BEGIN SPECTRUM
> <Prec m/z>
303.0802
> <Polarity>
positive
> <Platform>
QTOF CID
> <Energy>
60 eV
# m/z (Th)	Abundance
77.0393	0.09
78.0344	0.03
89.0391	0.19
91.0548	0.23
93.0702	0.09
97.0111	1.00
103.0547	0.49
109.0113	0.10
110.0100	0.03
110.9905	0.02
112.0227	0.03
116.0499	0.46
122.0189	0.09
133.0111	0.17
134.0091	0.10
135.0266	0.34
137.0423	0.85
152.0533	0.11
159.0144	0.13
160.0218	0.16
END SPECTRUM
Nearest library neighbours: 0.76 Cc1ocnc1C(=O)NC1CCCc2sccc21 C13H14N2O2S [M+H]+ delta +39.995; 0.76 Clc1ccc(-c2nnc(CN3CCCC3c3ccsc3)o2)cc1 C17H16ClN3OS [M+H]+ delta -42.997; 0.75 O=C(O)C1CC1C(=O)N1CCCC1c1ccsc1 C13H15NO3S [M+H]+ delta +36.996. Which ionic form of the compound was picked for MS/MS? [M+H]+. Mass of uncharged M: 302.0725. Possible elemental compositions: C8H14N8OS2 (-0.9 ppm), C15H14N2O3S (+1.4 ppm), C14H16ClFO4 (+2.7 ppm), C16H7FN6 (+4.3 ppm); 60 CHNOPSFCl formulas within 10 ppm. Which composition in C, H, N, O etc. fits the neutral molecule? C15H14N2O3S. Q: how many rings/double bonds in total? 10. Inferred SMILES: C1CCC(c2ccsc2)N1C(=O)c1ccc(C(=O)O)nc1.
